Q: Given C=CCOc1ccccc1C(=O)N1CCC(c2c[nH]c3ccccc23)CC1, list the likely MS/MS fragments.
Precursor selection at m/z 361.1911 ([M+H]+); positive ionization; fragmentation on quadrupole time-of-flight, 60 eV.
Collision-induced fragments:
77.038: 0.375
79.054: 0.269
103.054: 0.245
105.070: 0.472
115.055: 0.313
121.029: 0.496
130.066: 1.000
133.029: 0.328
143.073: 0.831
156.081: 0.570
161.060: 0.295
168.081: 0.263
CCS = 191.8
